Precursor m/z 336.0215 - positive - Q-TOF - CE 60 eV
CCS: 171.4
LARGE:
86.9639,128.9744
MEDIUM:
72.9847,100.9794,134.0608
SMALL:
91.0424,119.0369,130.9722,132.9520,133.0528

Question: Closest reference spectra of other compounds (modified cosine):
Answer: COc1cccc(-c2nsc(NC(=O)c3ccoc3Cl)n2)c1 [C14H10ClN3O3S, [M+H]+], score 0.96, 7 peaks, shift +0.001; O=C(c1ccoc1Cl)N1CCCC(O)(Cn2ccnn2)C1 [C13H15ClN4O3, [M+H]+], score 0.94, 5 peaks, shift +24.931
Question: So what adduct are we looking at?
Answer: [M+H]+
Question: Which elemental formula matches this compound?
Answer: C14H10ClN3O3S
Question: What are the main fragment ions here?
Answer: 128.9744 C5H2ClO2+, 100.9794 C4H2ClO+, 72.9847 C3H2Cl+
Question: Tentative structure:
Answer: COc1ccc(-c2nsc(NC(=O)c3ccoc3Cl)n2)cc1
